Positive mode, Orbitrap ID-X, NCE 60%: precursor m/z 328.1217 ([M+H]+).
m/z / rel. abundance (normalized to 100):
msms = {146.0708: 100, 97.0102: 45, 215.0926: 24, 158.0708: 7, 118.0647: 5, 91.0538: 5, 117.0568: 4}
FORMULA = C16H17N5OS
SMILES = O=C(NCCn1cc(-c2ccncc2)cn1)NCc1cccs1
